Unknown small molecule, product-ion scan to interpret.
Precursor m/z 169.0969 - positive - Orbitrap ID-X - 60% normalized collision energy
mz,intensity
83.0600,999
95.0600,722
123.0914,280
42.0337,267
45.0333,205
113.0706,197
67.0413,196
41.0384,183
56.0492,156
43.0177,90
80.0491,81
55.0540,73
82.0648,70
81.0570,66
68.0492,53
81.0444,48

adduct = [M+H]+
formula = C8H12N2O2
smiles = CCC(C(=O)O)n1ccc(C)n1
